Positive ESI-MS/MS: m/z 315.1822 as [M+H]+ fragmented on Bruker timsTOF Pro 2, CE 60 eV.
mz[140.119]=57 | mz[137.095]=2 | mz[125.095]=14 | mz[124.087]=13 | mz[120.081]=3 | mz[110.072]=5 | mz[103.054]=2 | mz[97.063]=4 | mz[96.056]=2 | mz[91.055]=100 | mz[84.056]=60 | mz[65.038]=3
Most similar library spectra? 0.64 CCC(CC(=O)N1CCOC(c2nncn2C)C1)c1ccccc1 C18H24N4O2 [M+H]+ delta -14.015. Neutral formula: C17H22N4O2. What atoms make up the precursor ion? C17H23N4O2+. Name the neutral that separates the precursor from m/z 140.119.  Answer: C10H9NO2. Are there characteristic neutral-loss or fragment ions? 91.055 = benzyl/tropylium. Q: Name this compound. N-{[(3-tert-butyl-1H-pyrazol-5-yl)carbamoyl]methyl}-2-phenylacetamide. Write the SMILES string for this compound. CC(C)(C)c1cc(NC(=O)CNC(=O)Cc2ccccc2)[nH]n1.
